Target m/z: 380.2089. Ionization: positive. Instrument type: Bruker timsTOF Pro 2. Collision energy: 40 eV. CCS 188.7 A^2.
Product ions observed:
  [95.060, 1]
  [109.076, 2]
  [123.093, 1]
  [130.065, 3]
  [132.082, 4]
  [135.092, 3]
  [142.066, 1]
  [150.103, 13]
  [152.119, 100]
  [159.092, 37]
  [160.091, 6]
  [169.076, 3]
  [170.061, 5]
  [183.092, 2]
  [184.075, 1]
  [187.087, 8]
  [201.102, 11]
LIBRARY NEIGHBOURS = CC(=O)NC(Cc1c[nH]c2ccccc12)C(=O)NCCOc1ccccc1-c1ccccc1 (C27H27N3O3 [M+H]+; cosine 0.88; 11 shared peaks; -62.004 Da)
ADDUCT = [M+H]+
FORMULA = C21H25N5O2
DIAGNOSTIC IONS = 159.092 = tryptophan immonium; 130.065 = indolylmethyl (quinolinium)
SMILES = CC(=O)NC(Cc1c[nH]c2ccccc12)C(=O)N1CCC(c2ccn[nH]2)CC1
NAME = N-[3-(1H-indol-3-yl)-1-oxo-1-[4-(1H-pyrazol-5-yl)piperidin-1-yl]propan-2-yl]acetamide
